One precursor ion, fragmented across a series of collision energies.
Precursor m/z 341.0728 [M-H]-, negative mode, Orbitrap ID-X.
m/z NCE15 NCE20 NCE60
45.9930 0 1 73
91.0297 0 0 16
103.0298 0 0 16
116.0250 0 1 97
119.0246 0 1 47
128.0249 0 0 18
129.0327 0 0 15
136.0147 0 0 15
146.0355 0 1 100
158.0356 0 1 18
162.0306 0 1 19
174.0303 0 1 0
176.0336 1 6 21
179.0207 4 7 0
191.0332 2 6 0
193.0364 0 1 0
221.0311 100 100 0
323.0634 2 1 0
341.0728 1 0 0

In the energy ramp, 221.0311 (C8H5N4O4-) starts as the base peak and 146.0355 (C7H4N3O-) ends as it.
Annotated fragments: 221.0311 C8H5N4O4-, 176.0336 C7H4N4O2-, 158.0356 C8H4N3O-, 146.0355 C7H4N3O-, 136.0147 C5H2N3O2-, 129.0327 C7H3N3-, 128.0249 C7H2N3-, 119.0246 C6H3N2O-. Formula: C12H14N4O8. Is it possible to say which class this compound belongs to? Organoheterocyclic compounds / Benzoxadiazoles. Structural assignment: O=[N+]([O-])c1ccc(NC(C=O)C(O)C(O)C(O)CO)c2nonc12. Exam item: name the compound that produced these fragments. 2-NBDG.
